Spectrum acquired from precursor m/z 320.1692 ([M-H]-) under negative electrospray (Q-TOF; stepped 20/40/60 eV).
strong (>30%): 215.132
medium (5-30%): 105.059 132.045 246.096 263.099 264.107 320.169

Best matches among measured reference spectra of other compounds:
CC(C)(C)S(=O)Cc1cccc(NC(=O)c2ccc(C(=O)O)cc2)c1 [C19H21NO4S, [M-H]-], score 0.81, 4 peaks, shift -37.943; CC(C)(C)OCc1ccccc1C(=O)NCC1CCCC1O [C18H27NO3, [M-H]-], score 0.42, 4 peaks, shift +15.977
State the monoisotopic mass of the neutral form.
321.1763
From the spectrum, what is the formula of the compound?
C18H27NO2S
Precursor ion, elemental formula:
C18H26NO2S-
Main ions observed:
264.107 C14H18NO2S-, 215.132 C14H17NO-, 132.045 C8H6NO-
What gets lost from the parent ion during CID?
C4H8 (butene) to 264.107
Substructures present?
amide, benzene ring
Which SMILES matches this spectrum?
CC(C)(C)S(=O)Cc1cccc(NC(=O)C2CCCCC2)c1
